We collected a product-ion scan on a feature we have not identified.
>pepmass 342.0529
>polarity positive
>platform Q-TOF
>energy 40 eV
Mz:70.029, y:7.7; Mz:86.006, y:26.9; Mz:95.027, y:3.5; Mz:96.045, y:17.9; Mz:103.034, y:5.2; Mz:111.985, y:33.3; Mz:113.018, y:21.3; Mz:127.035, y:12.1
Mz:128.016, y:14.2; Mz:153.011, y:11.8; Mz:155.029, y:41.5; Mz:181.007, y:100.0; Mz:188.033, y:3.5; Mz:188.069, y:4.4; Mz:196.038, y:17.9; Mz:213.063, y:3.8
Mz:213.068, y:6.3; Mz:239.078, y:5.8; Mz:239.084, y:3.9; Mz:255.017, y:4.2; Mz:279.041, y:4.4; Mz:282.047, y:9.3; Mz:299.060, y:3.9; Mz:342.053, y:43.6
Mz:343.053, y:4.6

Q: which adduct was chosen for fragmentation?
[M+H]+
Exact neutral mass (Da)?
341.0446
Best-matching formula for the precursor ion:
C14H11F3N3O2S+
Predicted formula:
C14H10F3N3O2S
Which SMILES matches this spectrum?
O=C(Nc1cccc(C(F)(F)F)c1)c1cnc2n(c1=O)CCS2
